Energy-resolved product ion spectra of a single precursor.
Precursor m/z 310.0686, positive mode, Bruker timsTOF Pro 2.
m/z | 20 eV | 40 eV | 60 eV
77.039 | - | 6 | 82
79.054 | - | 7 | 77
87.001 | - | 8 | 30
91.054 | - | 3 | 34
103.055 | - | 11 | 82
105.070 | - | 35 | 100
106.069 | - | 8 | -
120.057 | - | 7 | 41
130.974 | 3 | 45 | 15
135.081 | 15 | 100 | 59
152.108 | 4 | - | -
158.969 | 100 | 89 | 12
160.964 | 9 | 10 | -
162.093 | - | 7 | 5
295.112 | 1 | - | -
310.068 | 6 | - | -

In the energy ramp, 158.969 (C4H3N2OS2+) starts as the base peak and 105.070 (C8H9+) ends as it.
ADDUCT	[M+H]+
FRAGMENTS	158.969 C4H3N2OS2+; 135.081 C9H11O+; 130.974 C3H3N2S2+; 105.070 C8H9+; 103.055 C8H7+; 91.054 C7H7+; 87.001 C2H3N2S+; 79.054 C6H7+
FORMULA	C13H15N3O2S2
SMILES	COc1ccc(CCNC(=O)CSc2nncs2)cc1
NAME	N-[2-(4-methoxyphenyl)ethyl]-2-(1,3,4-thiadiazol-2-ylsulfanyl)acetamide
